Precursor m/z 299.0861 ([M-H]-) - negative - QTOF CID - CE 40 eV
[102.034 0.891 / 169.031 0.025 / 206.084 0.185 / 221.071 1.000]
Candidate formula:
C16H16N2O2S
Molecular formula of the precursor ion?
C16H15N2O2S-
Which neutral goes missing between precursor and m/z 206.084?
C2H5O2S
Structural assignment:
CCS(=O)(=O)c1ccc(NCc2ccc(C#N)cc2)cc1
